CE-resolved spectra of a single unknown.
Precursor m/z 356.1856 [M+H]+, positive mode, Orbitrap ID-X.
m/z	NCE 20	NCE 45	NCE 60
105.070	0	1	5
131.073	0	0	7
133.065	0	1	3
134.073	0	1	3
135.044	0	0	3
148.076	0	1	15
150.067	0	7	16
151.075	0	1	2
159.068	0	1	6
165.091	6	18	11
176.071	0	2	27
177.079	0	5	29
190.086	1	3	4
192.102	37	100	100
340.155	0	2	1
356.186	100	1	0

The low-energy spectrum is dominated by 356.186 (C21H26NO4+), the high-energy spectrum by 192.102 (C11H14NO2+).
Neutral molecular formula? C21H25NO4. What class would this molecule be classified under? Alkaloids and derivatives > Protoberberine alkaloids and derivatives. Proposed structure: COc1cc2c(cc1OC)C1Cc3ccc(OC)c(OC)c3CN1CC2. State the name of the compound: Rotundine.
